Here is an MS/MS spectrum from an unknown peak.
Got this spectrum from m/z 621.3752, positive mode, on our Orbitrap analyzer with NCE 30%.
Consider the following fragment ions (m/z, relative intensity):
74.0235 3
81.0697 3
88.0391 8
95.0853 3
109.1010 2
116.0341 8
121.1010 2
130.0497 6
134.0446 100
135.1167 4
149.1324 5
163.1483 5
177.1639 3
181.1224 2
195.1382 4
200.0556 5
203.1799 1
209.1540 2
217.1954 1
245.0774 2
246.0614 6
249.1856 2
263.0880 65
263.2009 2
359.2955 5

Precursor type [M+H]+; M(neutral) = 621.3752 - 1.0073 = 620.3679 Da.
Taking C33H52N2O9 from the 169 candidates at 5 ppm (+1.0 ppm error, RDBE 9).
Assigned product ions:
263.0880 C9H15N2O7+, loss of C24H38O2
246.0614 C9H12NO7+, loss of C24H41NO2
200.0556 C8H10NO5+, loss of C25H43NO4
163.1483 C12H19+, loss of C21H34N2O9
149.1324 C11H17+, loss of C22H36N2O9
134.0446 C4H8NO4+, loss of C29H45NO5
130.0497 C5H8NO3+, loss of C28H45NO6
116.0341 C4H6NO3+, loss of C29H47NO6
88.0391 C3H6NO2+, loss of C30H47NO7
Fragment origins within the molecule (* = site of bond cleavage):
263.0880 *OC(=O)C(CC(=O)O)NC(=O)CCC(N)C(=O)O
246.0614 *OC(=O)C(CC(=O)O)NC(=O)CCC(*)C(=O)O
200.0556 *C(CC(=O)O)NC(=O)CCC(*)C(=O)O
134.0446 *NC(CC(=O)O)C(=O)O*
Hit: GSTO-IN-2, C33H52N2O9, C1CC2CC(OC(=O)C(CC(=O)O)NC(=O)CCC(N)C(=O)O)CCC2(C)C2CCC3(C)C(C(C)CCC(=O)O)CCC3C12
